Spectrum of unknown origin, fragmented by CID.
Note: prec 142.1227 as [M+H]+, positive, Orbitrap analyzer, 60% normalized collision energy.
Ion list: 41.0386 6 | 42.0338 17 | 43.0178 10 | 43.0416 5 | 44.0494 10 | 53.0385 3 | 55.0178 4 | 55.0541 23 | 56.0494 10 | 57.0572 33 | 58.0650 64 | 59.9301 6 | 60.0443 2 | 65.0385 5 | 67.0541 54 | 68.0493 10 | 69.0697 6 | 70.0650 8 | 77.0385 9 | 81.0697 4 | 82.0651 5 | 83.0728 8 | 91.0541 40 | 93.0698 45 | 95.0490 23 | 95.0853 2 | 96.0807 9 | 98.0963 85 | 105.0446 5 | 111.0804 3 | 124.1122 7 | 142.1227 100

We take [M+H]+, so the intact neutral weighs 142.1227 - 1.0073 = 141.1154 Da.
The 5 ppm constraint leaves C8H15NO alone (+0.4 ppm, RDBE 2).
The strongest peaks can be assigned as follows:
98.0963 C6H12N+, loss of C2H4O
95.0490 C6H7O+, loss of C2H9N
93.0698 C7H9+, loss of CH7NO
91.0541 C7H7+, loss of CH9NO
67.0541 C5H7+, loss of C3H9NO
58.0650 C3H8N+, loss of C5H8O
57.0572 C3H7N+, loss of C5H9O
55.0541 C4H7+, loss of C4H9NO
42.0338 C2H4N+, loss of C6H12O
Matched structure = Tropine, C8H15NO, CN1C2CCC1CC(O)C2
Where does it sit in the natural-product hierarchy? Alkaloids / Ornithine alkaloids
Reported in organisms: Duboisia myoporoides, Datura inoxia and 25 more
